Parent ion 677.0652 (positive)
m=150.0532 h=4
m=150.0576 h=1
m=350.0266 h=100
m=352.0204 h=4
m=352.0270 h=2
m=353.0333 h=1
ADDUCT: [2M+Na]+
NEUTRAL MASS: 327.0377
FORMULA: C14H11F2NO4S
SMILES: O=S(=O)(Nc1ccc2c(c1)OCCO2)c1c(F)cccc1F
NAME: N-(2,3-dihydro-1,4-benzodioxin-6-yl)-2,6-difluorobenzene-1-sulfonamide
INSTRUMENT: Bruker timsTOF Pro 2
COLLISION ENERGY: 40 eV
CCS: 236.1
